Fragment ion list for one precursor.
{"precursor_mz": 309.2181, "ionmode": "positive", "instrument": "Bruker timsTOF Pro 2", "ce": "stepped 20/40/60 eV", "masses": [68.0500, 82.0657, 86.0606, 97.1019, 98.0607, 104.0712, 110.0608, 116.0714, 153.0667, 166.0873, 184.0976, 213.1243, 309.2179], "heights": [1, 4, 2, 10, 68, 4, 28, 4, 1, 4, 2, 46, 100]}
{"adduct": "[M+H]+", "formula": "C17H28N2O3", "smiles": "CCC(OC1CCCC(C)C1)C(=O)NCc1c(C)noc1C"}
